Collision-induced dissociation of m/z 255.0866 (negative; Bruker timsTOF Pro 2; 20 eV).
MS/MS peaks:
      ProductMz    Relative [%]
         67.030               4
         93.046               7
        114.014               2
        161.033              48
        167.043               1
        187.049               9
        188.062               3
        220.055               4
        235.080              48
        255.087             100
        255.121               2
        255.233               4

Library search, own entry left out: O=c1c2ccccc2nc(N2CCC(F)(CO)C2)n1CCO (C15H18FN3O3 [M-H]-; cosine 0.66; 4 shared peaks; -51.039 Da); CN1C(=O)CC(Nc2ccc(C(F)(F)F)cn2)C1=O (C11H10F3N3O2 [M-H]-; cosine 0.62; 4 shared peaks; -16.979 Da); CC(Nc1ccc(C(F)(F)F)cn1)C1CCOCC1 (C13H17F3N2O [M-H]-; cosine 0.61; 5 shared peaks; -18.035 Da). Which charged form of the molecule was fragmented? [M-H]-. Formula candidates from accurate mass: C11H11F3N4 (+1.2 ppm), C12H16O6 (-3.2 ppm), C13H20OS2 (-6.6 ppm), C13H12N4O2 (-8.4 ppm); 19 CHNOPSFCl formulas within 10 ppm. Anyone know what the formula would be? C11H11F3N4. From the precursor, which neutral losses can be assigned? FH (hydrogen fluoride) to 235.080. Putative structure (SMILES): CC(Nc1ccc(C(F)(F)F)cn1)c1cn[nH]c1.
